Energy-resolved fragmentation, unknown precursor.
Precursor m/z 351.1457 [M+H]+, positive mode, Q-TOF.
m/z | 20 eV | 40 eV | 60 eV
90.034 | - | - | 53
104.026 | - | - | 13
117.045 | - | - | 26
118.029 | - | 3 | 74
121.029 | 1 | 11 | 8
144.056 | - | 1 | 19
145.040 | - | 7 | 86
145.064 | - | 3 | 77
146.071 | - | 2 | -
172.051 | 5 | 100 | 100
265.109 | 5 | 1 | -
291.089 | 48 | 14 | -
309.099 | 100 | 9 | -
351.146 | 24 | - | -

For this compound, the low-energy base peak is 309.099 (C16H13N4O3+) and the high-energy base peak is 172.051 (C9H6N3O+).
Best-fit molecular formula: C19H18N4O3. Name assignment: propan-2-yl 4-[4-(1H-1,2,4-triazol-1-yl)benzamido]benzoate. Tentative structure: c1cc(-n2cncn2)ccc1C(=O)Nc1ccc(C(=O)OC(C)C)cc1.
